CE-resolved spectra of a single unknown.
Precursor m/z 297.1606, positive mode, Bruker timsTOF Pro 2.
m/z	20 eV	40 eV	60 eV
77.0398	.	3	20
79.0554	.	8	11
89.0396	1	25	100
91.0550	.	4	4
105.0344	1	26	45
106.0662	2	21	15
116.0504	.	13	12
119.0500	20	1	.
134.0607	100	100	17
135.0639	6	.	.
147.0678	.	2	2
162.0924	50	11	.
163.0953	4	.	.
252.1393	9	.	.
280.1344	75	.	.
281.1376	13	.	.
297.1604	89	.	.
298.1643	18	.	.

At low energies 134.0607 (C8H8NO+) dominates the spectrum; 89.0396 (C7H5+) does so at high energies.
Question: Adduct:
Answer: [M+H]+
Question: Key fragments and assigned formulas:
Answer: 280.1344 C18H18NO2+; 162.0924 C10H12NO+; 134.0607 C8H8NO+; 119.0500 C8H7O+; 116.0504 C8H6N+; 106.0662 C7H8N+; 105.0344 C7H5O+; 89.0396 C7H5+
Question: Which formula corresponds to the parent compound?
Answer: C18H20N2O2
Question: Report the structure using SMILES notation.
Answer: c1(C(=O)N2CC(C)Oc3cc(C)ccc32)ccc(CN)cc1
